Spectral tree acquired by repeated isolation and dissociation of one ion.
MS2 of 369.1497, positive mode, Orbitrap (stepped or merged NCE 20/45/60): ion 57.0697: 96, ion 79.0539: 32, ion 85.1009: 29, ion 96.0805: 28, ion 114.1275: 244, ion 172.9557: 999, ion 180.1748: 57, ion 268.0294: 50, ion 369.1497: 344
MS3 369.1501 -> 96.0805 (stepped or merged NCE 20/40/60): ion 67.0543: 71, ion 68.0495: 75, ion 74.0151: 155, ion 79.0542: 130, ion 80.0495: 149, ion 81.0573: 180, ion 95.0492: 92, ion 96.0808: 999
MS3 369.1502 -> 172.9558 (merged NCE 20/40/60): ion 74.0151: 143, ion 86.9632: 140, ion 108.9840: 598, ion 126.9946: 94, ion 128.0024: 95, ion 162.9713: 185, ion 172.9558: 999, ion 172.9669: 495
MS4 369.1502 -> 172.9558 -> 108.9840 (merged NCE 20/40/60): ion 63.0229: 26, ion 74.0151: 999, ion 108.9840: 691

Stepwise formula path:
C19H27Cl2N2O+ -(C13H17Cl2NO)-> C6H10N+
C19H27Cl2N2O+ -(C12H24N2)-> C7H3Cl2O+ -(CHClO)-> C6H2Cl+
ADDUCT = [M+H]+
FORMULA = C19H26Cl2N2O
SMILES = CC(C)(C)CCN1CC2C(CNC(=O)c3cc(Cl)cc(Cl)c3)C2C1
